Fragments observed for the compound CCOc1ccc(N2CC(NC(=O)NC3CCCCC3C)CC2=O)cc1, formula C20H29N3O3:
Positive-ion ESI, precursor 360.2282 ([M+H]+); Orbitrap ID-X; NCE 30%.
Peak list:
Ion m/z;Rel. Int.;Annotation
157.1332;8;C8H17N2O+
204.1017;100;C12H14NO2+
221.1284;9;C12H17N2O2+
